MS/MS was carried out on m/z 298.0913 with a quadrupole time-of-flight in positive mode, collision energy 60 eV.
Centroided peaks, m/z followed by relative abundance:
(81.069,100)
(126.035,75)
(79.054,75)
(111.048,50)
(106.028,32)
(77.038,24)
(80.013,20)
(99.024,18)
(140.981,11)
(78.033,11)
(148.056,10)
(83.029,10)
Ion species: [M+H]+
Formula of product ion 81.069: C6H9+
Precursor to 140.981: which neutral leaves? C8H15NO2
What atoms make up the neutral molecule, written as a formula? C14H16FNO3S
Structural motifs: amide, benzene ring, aryl fluoride
SMILES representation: N(C(=O)C1CC=CCC1)c1ccc(S(C)(=O)=O)c(F)c1
Name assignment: N-(3-fluoro-4-methanesulfonylphenyl)cyclohex-3-ene-1-carboxamide
